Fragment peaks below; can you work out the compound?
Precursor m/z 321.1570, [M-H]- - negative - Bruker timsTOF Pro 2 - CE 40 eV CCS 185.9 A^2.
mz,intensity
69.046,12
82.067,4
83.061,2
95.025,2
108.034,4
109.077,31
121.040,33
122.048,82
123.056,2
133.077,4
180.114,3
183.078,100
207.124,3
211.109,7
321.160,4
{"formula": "C15H22N4O4", "smiles": "O=C(O)C1(N2CCN(Cc3nc(C4CC4)no3)CC2)CCOC1"}
